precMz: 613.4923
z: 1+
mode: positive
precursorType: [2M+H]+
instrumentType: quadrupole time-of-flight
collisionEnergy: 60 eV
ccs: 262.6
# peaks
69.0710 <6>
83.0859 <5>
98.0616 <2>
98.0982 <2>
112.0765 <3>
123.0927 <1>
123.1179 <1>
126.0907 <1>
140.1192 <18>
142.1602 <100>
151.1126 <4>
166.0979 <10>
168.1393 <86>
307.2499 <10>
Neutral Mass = 306.2420
Formula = C17H30N4O
Fragments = 168.1393 C10H18NO+, 142.1602 C9H20N+, 140.1192 C7H14N3+
Smiles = Cc1[nH]ncc1CCCNC(=O)N1CCCC1CC(C)(C)C
Name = 2-(2,2-dimethylpropyl)-N-[3-(5-methyl-1H-pyrazol-4-yl)propyl]pyrrolidine-1-carboxamide
